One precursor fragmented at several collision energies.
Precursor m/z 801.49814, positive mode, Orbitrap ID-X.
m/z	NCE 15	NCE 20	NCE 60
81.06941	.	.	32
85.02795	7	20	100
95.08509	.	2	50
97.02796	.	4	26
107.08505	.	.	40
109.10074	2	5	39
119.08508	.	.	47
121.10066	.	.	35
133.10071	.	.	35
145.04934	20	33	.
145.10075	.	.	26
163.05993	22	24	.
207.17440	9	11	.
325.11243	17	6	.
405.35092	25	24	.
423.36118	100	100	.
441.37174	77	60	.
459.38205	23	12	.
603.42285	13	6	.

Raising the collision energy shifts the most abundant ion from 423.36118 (C30H47O+) to 85.02795 (C4H5O2+).
Question: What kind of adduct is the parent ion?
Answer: [M+H]+
Question: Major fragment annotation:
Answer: 603.42285 C36H59O7+, 459.38205 C30H51O3+, 441.37174 C30H49O2+, 423.36118 C30H47O+, 405.35092 C30H45+, 325.11243 C12H21O10+, 207.17440 C14H23O+, 163.05993 C6H11O5+
Question: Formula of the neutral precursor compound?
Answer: C42H72O14
Question: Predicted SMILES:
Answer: C1(O)C(O)C(CO)OC(OCC2OC(OC(CCC(C)C3CCC4(C)C5CC=C6C(CCC(O)C6(C)C)C5(C)C(O)CC34C)C(C)(C)O)C(O)C(O)C2O)C1O
Question: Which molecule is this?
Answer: Mogroside IIA1
